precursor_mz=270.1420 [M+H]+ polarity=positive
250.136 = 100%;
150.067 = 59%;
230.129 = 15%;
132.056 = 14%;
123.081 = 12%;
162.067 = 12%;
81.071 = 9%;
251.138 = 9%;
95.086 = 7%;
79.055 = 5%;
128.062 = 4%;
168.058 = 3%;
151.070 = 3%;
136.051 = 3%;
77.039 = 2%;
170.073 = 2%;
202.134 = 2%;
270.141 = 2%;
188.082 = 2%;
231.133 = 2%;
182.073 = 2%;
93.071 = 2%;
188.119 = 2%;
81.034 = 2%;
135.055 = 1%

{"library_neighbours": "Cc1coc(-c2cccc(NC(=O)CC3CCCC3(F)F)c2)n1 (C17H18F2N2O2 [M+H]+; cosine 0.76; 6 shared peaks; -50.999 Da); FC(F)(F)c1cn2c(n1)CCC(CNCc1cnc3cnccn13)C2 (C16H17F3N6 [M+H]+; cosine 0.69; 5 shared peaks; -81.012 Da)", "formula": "C13H17F2N3O", "fragments": "250.136 C13H17FN3O+; 230.129 C13H16N3O+; 162.067 C8H8N3O+; 150.067 C7H8N3O+; 132.056 C7H6N3+; 123.081 C8H11O+; 95.086 C7H11+; 81.071 C6H9+", "neutral_losses": "FH (hydrogen fluoride) to 250.136", "rdbe": "6", "smiles": "Cc1[nH]nc(C(F)F)c1NC(=O)C1C2CCCCC21", "instrument": "Bruker timsTOF Pro 2", "collision_energy": "stepped 20/40/60 eV"}
